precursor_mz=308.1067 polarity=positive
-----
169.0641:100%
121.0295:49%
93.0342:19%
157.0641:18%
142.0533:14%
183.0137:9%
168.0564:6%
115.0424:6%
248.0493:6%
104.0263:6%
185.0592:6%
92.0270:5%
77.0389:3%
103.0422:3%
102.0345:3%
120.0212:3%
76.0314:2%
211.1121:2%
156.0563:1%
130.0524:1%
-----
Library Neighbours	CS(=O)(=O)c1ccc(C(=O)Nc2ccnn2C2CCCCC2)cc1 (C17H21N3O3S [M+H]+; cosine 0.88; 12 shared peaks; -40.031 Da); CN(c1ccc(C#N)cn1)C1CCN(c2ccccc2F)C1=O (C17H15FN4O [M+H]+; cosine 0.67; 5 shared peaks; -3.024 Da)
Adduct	[M+H]+
Candidate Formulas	C14H17N3O3S (+1.2 ppm), C11H15F2N3O5 (+4.7 ppm), C16H15F2NO3 (-8.4 ppm); 47 CHNOPSFCl formulas within 10 ppm
Formula	C14H17N3O3S
Precursor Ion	C14H18N3O3S+
Diagnostic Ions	77.0389 = phenyl
Name	4-methanesulfonyl-N-[1-(propan-2-yl)-1H-pyrazol-3-yl]benzamide
Smiles	CC(C)n1ccc(NC(=O)c2ccc(S(C)(=O)=O)cc2)n1
Instrument	Bruker timsTOF Pro 2
Collision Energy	60 eV
Ccs	179.3
